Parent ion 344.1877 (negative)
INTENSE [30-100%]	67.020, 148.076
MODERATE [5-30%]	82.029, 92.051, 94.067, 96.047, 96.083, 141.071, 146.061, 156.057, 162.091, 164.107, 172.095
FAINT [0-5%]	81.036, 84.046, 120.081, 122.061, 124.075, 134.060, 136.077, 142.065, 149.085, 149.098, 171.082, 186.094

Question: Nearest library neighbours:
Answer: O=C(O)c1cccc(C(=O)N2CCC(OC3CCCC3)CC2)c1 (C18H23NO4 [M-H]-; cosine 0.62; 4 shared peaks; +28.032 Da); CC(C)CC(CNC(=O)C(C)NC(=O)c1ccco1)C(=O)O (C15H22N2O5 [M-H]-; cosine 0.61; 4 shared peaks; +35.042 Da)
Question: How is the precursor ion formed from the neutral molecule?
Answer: [M-H]-
Question: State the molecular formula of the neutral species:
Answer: C20H27NO4
Question: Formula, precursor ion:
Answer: C20H26NO4-
Question: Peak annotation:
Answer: 148.076 C9H10NO-, 94.067 C6H8N-, 67.020 C4H3O-
Question: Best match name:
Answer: 3-(methoxymethyl)-1-[2-(3-phenylcyclobutyl)acetyl]piperidine-3-carboxylic acid
Question: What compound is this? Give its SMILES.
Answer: COCC1(C(=O)O)CCCN(C(=O)CC2CC(c3ccccc3)C2)C1
Question: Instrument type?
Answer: Bruker timsTOF Pro 2
Question: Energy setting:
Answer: 60 eV
Question: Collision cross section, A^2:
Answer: 186.9
